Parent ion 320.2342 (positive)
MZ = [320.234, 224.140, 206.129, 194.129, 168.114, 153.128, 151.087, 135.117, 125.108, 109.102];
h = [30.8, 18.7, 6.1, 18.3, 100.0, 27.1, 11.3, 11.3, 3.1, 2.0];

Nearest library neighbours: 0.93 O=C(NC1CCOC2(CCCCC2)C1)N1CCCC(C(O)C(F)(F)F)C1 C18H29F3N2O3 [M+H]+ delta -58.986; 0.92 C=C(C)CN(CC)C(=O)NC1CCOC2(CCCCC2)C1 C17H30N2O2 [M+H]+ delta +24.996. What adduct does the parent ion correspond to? [M+H]+. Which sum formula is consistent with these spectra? C18H29N3O2. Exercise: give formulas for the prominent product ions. 224.140 C11H18N3O2+, 206.129 C11H16N3O+, 194.129 C10H16N3O+, 168.114 C8H14N3O+, 153.128 C10H17O+, 151.087 C8H11N2O+, 135.117 C10H15+, 125.108 C7H13N2+. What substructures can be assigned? nitrile; urea; piperidine. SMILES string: CC1(C#N)CCCN(C(=O)NC2CCOC3(CCCCC3)C2)C1. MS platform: Bruker timsTOF Pro 2. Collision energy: 20 eV. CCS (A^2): 177.6.
